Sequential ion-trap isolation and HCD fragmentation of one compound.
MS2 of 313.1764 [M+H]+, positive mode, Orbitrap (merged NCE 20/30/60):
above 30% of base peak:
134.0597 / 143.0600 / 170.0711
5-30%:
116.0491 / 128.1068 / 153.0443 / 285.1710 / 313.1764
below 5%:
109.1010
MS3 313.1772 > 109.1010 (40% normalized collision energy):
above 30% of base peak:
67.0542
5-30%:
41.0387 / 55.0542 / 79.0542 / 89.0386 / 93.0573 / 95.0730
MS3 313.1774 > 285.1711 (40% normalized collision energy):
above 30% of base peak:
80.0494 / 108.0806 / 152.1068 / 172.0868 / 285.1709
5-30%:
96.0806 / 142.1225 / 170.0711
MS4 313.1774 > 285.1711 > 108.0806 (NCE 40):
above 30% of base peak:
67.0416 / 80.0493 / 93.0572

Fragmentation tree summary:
C16H21N6O+ -(N2)-> C16H21N4O+ -(C9H11N3O)-> C7H10N+
What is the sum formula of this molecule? C16H20N6O. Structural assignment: CC1CN(Cc2cn(-c3ccc4nc[nH]c4c3)nn2)CC(C)O1.
